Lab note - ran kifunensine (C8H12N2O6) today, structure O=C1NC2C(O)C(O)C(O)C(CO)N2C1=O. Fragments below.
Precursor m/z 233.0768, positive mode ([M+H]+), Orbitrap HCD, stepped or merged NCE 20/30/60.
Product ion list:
44.049:10[C2H6N+] 56.049:9[C3H6N+] 60.044:14[C2H6NO+] 68.049:18[C4H6N+] 69.033:10[C4H5O+] 80.049:10 84.044:29[C4H6NO+] 96.044:10[C5H6NO+] 98.060:13[C5H8NO+] 113.034:14[C4H5N2O2+] 126.055:11[C6H8NO2+] 144.065:21[C6H10NO3+] 162.076:13[C6H12NO4+] 197.056:24[C8H9N2O4+] 215.067:56[C8H11N2O5+] 233.077:100[C8H13N2O6+]
